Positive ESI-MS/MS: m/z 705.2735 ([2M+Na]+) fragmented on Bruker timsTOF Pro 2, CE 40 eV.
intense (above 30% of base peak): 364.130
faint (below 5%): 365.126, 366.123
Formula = C15H23N3O4S
Fragments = 364.130 C15H23N3NaO4S+
